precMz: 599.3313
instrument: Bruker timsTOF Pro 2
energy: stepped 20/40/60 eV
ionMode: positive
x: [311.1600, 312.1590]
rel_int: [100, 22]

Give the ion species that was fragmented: [2M+Na]+. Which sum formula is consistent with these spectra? C14H20N6O. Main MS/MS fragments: 311.1600 C14H20N6NaO+. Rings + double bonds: 8.
